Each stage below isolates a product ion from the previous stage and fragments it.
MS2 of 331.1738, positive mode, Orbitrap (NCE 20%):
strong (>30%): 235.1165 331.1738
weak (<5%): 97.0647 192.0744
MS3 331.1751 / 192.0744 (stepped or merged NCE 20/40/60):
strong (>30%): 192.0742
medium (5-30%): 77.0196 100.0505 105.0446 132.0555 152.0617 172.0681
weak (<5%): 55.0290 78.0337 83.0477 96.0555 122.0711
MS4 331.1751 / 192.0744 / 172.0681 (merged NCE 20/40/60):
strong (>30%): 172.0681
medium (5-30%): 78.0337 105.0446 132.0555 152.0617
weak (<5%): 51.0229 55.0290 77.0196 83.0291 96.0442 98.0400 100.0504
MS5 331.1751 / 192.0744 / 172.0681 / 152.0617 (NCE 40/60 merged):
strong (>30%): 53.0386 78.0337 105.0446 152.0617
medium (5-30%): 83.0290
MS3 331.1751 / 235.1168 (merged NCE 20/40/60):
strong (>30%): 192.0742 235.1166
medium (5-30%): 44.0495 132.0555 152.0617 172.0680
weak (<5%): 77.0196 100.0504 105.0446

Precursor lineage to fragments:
C15H22F3N4O+, minus C8H13NO gives C7H9F3N3+, minus FH gives C7H8F2N3+, minus FH gives C7H7FN3+
C15H22F3N4O+, minus C6H8O gives C9H14F3N4+
Precursor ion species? [M+H]+. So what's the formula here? C15H21F3N4O. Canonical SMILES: CN(Cc1nnc2n1CC(C(F)(F)F)CC2)C(=O)C1CC1(C)C.
